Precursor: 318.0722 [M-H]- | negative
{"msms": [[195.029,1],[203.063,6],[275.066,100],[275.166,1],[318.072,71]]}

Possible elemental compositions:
C15H14FN3O2S (+1.3 ppm), C8H22N3O4PS2 (+1.7 ppm), C12H12F3N3O4 (+4.7 ppm), C15H11F2N3O3 (+8.2 ppm), C13H18ClNO6 (-8.7 ppm); 63 CHNOPSFCl formulas within 10 ppm
Which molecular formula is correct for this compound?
C15H14FN3O2S
Which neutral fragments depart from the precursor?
CHNO (isocyanic acid) to 275.066
Compound:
N-[4-(carbamoylmethyl)-1,3-thiazol-2-yl]-1-(4-fluorophenyl)cyclopropane-1-carboxamide
Q: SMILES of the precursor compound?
NC(=O)Cc1csc(NC(=O)C2(c3ccc(F)cc3)CC2)n1
Which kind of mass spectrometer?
Bruker timsTOF Pro 2
Which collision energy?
20 eV
Collision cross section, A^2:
176.6
